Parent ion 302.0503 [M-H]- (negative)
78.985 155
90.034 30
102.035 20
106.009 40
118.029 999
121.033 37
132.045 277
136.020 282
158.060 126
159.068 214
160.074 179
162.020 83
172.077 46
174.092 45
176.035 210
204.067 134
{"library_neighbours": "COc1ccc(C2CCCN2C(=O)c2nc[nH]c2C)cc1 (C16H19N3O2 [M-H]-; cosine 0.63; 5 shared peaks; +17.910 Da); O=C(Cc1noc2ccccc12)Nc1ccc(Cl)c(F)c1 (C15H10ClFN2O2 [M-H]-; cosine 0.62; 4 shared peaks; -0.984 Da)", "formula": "C12H14FNO5S", "fragments": "136.020 C7H3FNO-, 118.029 C7H4NO-, 78.985 CH3O2S-", "rdbe": "6", "smiles": "CC(C)(C(=O)Nc1cc(C(=O)O)ccc1F)S(C)(=O)=O", "instrument": "Bruker timsTOF Pro 2", "collision_energy": "40 eV", "ccs": "250.1"}
